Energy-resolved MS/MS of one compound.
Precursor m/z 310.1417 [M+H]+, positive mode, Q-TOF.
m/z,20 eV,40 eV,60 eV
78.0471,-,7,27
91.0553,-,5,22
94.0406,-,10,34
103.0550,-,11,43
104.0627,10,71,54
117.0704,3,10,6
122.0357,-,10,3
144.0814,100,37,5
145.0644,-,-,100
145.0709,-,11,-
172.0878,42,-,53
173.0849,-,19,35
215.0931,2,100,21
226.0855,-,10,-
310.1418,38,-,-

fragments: 215.0931 C11H11N4O+; 172.0878 C10H10N3+; 122.0357 C5H4N3O+; 104.0627 C8H8+; 103.0550 C8H7+; 94.0406 C4H4N3+; 91.0553 C7H7+; 78.0471 C6H6+
formula: C15H15N7O
smiles: CC(NC(=O)c1nccnc1N)c1ccc(-n2ccnn2)cc1
